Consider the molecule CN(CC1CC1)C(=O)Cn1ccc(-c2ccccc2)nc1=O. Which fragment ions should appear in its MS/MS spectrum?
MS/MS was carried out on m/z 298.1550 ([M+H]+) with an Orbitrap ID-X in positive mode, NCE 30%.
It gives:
86.0963:0.03 156.0443:0.08 185.0709:0.55 213.0658:1.00 298.1549:0.05
